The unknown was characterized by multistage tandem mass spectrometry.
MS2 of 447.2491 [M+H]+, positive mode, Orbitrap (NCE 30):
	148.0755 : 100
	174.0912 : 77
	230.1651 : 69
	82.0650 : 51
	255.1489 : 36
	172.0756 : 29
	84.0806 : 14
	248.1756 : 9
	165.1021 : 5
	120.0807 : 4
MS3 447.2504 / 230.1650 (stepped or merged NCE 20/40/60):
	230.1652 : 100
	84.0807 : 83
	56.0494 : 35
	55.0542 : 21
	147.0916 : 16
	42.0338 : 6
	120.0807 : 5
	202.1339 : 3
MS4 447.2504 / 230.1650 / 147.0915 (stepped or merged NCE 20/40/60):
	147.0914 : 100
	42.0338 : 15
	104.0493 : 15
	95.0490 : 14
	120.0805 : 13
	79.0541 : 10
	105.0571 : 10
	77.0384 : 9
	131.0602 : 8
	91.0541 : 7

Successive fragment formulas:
C25H31N6O2+, minus C11H11N3O2 gives C14H20N3+, minus C5H9N gives C9H11N2+
Formula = C25H30N6O2
Smiles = Cc1ccc(-n2cc(C(=O)N3CCC(NC(=O)c4cccc(N(C)C)c4)CC3)nn2)cc1C
